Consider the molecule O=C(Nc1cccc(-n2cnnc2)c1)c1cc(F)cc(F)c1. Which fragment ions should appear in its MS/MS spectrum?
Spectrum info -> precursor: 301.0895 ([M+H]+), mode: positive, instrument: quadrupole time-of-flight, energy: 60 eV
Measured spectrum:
+++ (30-100%): 141.015 [C7H3F2O+] 133.064 113.020 [C6H3F2+] | ++ (5-30%): 160.074 91.042 | + (0-5%): 203.055 [C12H7F2N+] 177.051 157.045 151.035 106.053 104.050 [C7H6N+] 90.034 [C6H4N+] 79.042 70.040 [C2H4N3+] 63.023
